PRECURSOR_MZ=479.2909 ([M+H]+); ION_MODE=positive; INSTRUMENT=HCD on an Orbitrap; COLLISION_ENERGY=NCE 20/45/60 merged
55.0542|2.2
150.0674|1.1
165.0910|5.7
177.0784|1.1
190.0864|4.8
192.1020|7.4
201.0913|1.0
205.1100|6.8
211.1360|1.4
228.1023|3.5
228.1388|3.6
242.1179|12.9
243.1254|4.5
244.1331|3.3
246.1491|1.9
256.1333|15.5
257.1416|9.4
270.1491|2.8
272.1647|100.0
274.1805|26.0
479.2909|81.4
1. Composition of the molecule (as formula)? C29H38N2O4
2. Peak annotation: 274.1805 C17H24NO2+; 272.1647 C17H22NO2+; 257.1416 C16H19NO2+; 256.1333 C16H18NO2+; 242.1179 C15H16NO2+
3. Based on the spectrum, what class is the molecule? Alkaloids and derivatives / Emetine alkaloids
4. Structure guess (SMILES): CCC1CN2CCc3cc(OC)c(OC)cc3C2CC1CC1=NCCc2cc(OC)c(OC)cc21
